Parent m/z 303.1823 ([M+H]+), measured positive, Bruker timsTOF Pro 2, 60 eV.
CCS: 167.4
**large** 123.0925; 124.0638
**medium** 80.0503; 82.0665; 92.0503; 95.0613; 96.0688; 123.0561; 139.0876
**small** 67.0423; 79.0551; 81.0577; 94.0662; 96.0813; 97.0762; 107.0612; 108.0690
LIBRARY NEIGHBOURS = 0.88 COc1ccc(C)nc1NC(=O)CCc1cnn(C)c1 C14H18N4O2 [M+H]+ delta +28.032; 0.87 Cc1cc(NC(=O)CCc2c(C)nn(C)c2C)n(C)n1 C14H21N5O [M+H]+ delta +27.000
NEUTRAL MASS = 302.1743
CANDIDATE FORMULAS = C16H22N4O2 (+2.5 ppm), C14H27N2O3P (-3.0 ppm), C16H30OS2 (+4.0 ppm), C11H23ClN8 (+5.3 ppm); 16 CHNOPSFCl formulas within 10 ppm
FORMULA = C16H22N4O2
FRAGMENTS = 139.0876 C7H11N2O+, 124.0638 C6H8N2O+, 123.0925 C7H11N2+
GROUPS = amide; methoxy; pyridine; pyrazole
SMILES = COc1ccc(C)nc1NC(=O)CC(C)c1c(C)n[nH]c1C
